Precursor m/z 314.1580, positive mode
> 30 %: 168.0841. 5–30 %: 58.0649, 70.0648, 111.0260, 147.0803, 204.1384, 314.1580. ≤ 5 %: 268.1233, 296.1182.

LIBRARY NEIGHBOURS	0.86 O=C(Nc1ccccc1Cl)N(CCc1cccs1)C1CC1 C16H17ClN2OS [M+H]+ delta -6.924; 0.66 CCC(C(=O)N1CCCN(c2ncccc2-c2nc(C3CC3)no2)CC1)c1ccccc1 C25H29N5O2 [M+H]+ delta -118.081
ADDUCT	[M+H]+
FORMULA	C19H23NOS
PRECURSOR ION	C19H24NOS+
FRAGMENTS	168.0841 C9H14NS+, 111.0260 C6H7S+, 70.0648 C4H8N+
GROUPS	amide, benzene ring, thiophene
SMILES	O=C(CCCc1ccccc1)N(CCc1cccs1)C1CC1
INSTRUMENT	Orbitrap ID-X
COLLISION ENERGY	NCE 20%
